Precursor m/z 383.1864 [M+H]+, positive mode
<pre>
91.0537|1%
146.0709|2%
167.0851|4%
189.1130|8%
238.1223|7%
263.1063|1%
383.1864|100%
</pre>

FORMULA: C24H22N4O
SMILES: O=C(NCCn1cc(-c2cccnc2)cn1)C(c1ccccc1)c1ccccc1
NAME: 2,2-diphenyl-N-{2-[4-(pyridin-3-yl)-1H-pyrazol-1-yl]ethyl}acetamide
INSTRUMENT: Orbitrap ID-X
COLLISION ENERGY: NCE 20%
